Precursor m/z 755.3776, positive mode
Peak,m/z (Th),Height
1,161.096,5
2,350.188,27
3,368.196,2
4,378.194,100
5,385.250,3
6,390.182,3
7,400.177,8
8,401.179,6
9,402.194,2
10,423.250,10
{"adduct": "[2M+H]+", "formula": "C21H23N5O2", "groups": "amide, methoxy, benzene ring", "name": "N-methyl-2-(5-phenyl-2H-1,2,3,4-tetrazol-2-yl)-N-[(1r,3r)-3-(3-methoxyphenyl)cyclobutyl]acetamide", "smiles": "COc1cccc(C2CC(N(C)C(=O)Cn3nnc(-c4ccccc4)n3)C2)c1", "instrument": "Bruker timsTOF Pro 2", "collision_energy": "20 eV", "ccs": "270.4"}
